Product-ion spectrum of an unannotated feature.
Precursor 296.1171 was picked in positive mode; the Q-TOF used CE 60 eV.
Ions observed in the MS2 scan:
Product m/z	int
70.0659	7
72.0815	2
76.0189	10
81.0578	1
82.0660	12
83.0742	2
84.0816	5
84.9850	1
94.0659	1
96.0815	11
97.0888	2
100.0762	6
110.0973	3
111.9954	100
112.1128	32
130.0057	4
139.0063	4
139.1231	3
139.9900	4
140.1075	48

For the [M+H]+ case the neutral comes to 296.1171 - 1.0073 = 295.1098 Da.
Of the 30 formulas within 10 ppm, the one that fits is C14H18ClN3O2 (+3.6 ppm, RDBE 7).
Fragment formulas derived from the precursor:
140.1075 C8H14NO+, loss of C6H5ClN2O
112.1128 C7H14N+, loss of C7H5ClN2O2
111.9954 C5H3ClN+, loss of C9H16N2O2
96.0815 C6H10N+, loss of C8H9ClN2O2
82.0660 C5H8N+, loss of C9H11ClN2O2
76.0189 C5H2N+, loss of C9H17ClN2O2
70.0659 C4H8N+, loss of C10H11ClN2O2
Parts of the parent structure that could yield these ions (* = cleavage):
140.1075 *CC(C)N1CCCCC1=O
111.9954 *c1ccc(Cl)cn1
76.0189 *c1ccc(*)nc1
Answer: C14H18ClN3O2, CC(CNC(=O)c1ccc(Cl)cn1)N1CCCCC1=O
